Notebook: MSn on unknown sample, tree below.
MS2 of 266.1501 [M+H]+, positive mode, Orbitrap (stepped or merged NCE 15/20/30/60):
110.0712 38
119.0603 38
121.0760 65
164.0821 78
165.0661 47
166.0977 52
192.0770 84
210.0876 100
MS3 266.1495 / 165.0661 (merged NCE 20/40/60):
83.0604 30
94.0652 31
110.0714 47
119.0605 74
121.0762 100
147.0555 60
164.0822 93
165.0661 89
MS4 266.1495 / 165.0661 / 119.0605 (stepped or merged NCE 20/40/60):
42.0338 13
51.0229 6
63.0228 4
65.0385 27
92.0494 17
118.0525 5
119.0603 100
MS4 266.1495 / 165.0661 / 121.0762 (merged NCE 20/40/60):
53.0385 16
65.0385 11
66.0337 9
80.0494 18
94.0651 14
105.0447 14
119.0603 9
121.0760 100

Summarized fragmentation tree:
C13H20N3O3+, minus C5H11NO gives C8H9N2O2+, minus CH2O2 gives C7H7N2+
C13H20N3O3+, minus C5H11NO gives C8H9N2O2+, minus CO2 gives C7H9N2+
Formula: C13H19N3O3
Smiles: Cn1cc(C2C(C(=O)O)CC(=O)N2C(C)(C)C)cn1
